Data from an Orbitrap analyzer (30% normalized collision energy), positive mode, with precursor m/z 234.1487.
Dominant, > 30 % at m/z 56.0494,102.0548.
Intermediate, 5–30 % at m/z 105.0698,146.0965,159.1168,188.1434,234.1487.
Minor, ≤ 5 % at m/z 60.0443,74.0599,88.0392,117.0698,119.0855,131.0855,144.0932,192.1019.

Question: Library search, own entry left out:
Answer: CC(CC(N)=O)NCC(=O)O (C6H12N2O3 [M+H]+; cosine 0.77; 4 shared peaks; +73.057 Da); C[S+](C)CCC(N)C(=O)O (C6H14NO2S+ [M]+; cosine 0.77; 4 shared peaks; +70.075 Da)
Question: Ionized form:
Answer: [M+H]+
Question: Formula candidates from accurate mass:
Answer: C14H19NO2 (-0.7 ppm), C9H20ClN5 (+3.0 ppm), C7H19N7S (-3.6 ppm)
Question: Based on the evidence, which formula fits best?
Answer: C14H19NO2
Question: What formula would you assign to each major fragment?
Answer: 188.1434 C13H18N+; 159.1168 C12H15+; 105.0698 C8H9+; 102.0548 C4H8NO2+; 56.0494 C3H6N+
Question: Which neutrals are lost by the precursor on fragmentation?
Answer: CH2O2 (formic acid (or H2O + CO)) to 188.1434; C2H5NO2 (glycine) to 159.1168
Question: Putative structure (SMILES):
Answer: Cc1ccccc1C1CC(C)N(CC(=O)O)C1
